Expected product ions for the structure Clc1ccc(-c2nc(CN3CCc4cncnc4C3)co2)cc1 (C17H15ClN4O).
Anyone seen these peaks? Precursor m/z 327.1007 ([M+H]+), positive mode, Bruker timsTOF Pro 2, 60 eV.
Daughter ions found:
164.027  10 (C9H7ClN+), 138.996  3, 138.011  3, 137.016  100, 135.080  16, 134.072  26 (C7H8N3+)
129.058  3 (C9H7N+), 129.046  4, 128.050  2 (C9H6N+), 120.057  7, 111.001  5 (C6H4Cl+), 108.069  3 (C6H8N2+)
107.061  8 (C6H7N2+), 102.047  70, 101.039  42, 94.053  2 (C5H6N2+), 75.024  6 (C6H3+)
Collision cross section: 181.1
